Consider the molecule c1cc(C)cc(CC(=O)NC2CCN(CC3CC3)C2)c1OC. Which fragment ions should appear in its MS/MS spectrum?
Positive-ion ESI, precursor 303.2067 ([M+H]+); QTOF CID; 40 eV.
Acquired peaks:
#m/z (Th)	Abund [%]
70.0652	20.4
77.0389	2.7
79.0542	6.4
82.0657	2.2
87.0915	17.6
96.0813	3.3
103.0540	3.5
105.0701	57.7
107.0857	6.8
122.0966	2.5
124.1127	16.5
135.0809	100.0
141.1390	11.8
189.1275	2.5
249.1597	3.2
303.2063	2.1
